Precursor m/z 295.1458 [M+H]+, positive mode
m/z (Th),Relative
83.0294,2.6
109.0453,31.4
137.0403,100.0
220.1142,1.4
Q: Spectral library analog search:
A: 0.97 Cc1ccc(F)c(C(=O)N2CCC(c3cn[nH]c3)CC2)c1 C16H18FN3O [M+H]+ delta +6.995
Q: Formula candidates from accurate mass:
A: C8H19FN8OS (-0.5 ppm), C15H19FN2O3 (+1.9 ppm), C11H18N8S (+3.4 ppm), C10H19F5N2O2 (+6.3 ppm); 25 CHNOPSFCl formulas within 10 ppm
Q: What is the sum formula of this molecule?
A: C15H19FN2O3
Q: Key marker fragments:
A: 109.0453 = fluorobenzyl
Q: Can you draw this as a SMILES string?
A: Cc1cc(C(=O)N2CCC(C)(NCC(=O)O)C2)ccc1F
Q: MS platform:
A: Bruker timsTOF Pro 2
Q: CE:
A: 40 eV
Q: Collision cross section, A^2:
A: 168.8
